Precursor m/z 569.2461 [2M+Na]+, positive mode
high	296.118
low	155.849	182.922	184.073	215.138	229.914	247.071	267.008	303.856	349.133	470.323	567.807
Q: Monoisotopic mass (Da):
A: 273.1277
Q: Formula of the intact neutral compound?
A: C15H16FN3O
Q: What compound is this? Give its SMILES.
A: NC1CCN(C(=O)c2c[nH]cc2-c2ccc(F)cc2)C1
Q: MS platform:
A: Bruker timsTOF Pro 2
Q: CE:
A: 40 eV
Q: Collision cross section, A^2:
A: 249.8
